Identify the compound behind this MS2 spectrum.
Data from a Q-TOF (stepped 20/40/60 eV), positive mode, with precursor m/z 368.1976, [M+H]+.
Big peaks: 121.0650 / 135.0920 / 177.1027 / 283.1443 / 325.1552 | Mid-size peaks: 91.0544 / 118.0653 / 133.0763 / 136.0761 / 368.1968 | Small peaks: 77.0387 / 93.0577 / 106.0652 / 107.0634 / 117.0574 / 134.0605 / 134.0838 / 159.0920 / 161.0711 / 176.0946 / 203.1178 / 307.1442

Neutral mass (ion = [M+H]+): 368.1976 - 1.0073 = 367.1903 Da.
Exam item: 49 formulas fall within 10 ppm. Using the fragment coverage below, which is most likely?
C14H25N9OS +0.1 ppm, 100%
C21H25N3O3 +2.0 ppm, 99%
C16H26ClN7O +4.3 ppm, 99%
C15H26N7O2P +4.8 ppm, 99%
C14H22FN9O2 +6.2 ppm, 99%
Coverage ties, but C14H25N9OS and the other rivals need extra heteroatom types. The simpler C21H25N3O3 is right (+2.0 ppm; RDBE 11).
Key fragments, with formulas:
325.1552 C19H21N2O3+, loss of C2H5N
283.1443 C17H19N2O2+, loss of C4H7NO
177.1027 C10H13N2O+, loss of C11H13NO2
136.0761 C8H10NO+, loss of C13H16N2O2
135.0920 C8H11N2+, loss of C13H15NO3
133.0763 C8H9N2+, loss of C13H17NO3
121.0650 C8H9O+, loss of C13H17N3O2
118.0653 C8H8N+, loss of C13H18N2O3
91.0544 C7H7+, loss of C14H19N3O3; benzyl/tropylium
These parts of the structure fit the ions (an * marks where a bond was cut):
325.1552 *CC(=O)Nc1ccc2c(c1)N(C(=O)Cc1cccc(OC)c1)CC2
283.1443 *Nc1ccc2c(c1)N(C(=O)Cc1cccc(OC)c1)CC2
177.1027 *c1ccc(NC(=O)CC(C)N)cc1*
135.0920 *Nc1ccc2c(c1)N(*)CC2
Structure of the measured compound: 3-amino-N-{1-[2-(3-methoxyphenyl)acetyl]-2,3-dihydro-1H-indol-6-yl}butanamide, C21H25N3O3, COc1cccc(CC(=O)N2CCc3ccc(NC(=O)CC(C)N)cc32)c1.
